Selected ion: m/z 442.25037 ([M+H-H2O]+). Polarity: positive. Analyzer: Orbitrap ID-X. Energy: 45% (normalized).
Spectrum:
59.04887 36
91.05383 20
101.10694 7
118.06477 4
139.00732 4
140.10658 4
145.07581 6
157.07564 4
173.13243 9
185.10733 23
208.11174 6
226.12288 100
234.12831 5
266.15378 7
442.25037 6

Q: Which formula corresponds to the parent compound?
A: C28H33N3O3
Q: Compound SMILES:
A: COCc1ccc(-c2ccc(N(CC(N)C(C)OC)C(=O)C3CC3c3ccccn3)cc2)cc1
